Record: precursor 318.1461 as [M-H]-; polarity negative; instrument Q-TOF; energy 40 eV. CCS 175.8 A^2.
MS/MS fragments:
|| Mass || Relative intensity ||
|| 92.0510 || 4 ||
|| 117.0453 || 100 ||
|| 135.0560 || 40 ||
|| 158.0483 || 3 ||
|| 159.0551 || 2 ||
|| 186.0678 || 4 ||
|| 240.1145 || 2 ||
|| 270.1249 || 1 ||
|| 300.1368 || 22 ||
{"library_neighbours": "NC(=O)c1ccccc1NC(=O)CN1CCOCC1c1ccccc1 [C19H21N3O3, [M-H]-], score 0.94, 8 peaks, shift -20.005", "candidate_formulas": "C16H21N3O4 (+0.5 ppm), C9H21N9O2S (-1.6 ppm), C13H22FN3O5 (-3.0 ppm); 30 CHNOPSFCl formulas within 10 ppm", "formula": "C16H21N3O4", "smiles": "NC(=O)c1ccccc1NC(=O)CN1CCOC2COCCC21"}
